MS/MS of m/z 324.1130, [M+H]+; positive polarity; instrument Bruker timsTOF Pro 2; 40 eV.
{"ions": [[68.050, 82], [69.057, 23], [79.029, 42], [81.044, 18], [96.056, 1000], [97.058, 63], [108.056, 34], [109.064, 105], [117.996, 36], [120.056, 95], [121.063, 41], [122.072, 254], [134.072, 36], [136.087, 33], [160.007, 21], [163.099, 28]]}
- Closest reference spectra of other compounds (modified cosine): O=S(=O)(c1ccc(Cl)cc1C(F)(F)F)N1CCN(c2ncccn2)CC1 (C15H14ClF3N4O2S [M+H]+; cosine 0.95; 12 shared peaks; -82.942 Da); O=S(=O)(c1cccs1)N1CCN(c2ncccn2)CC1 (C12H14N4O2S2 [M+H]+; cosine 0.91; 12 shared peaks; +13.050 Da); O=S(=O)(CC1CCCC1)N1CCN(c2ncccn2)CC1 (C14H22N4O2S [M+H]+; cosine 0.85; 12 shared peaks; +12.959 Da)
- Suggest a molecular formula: C13H17N5O3S
- Precursor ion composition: C13H18N5O3S+
- Major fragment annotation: 134.072 C7H8N3+; 122.072 C6H8N3+; 120.056 C6H6N3+; 117.996 C3H4NO2S+; 108.056 C5H6N3+; 96.056 C4H6N3+; 79.029 C4H3N2+; 68.050 C4H6N+
- Predicted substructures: sulfonamide, piperazine, pyrimidine
- What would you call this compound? 2-{4-[(3,5-dimethyl-1,2-oxazol-4-yl)sulfonyl]piperazin-1-yl}pyrimidine
- Structure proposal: Cc1noc(C)c1S(=O)(=O)N1CCN(c2ncccn2)CC1
